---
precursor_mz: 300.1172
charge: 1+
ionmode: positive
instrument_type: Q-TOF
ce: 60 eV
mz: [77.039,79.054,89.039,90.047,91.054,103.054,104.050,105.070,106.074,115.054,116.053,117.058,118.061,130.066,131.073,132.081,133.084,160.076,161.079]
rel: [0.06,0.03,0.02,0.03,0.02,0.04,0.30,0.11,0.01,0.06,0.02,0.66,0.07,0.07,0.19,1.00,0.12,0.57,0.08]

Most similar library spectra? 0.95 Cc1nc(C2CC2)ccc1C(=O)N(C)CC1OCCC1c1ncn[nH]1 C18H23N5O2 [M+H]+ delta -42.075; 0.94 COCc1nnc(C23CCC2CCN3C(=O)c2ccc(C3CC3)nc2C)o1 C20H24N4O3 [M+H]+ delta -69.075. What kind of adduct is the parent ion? [M+H]+. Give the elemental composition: C16H17N3OS. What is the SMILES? C1CC1c1csc(NC(=O)c2ccc3c(c2)CCCN3)n1.
